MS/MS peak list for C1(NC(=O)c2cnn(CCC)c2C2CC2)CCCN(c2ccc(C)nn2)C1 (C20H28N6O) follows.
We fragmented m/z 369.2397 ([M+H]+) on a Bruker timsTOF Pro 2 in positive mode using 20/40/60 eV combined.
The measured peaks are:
80.0501 / 14 C5H6N+
107.0610 / 32 C6H7N2+
135.0563 / 10 C7H7N2O+
148.0882 / 2 C8H10N3+
149.1083 / 49 C9H13N2+
176.1191 / 8 C10H14N3+
177.1034 / 73 C10H13N2O+
219.1250 / 13 C11H15N4O+
369.2411 / 100 C20H29N6O+
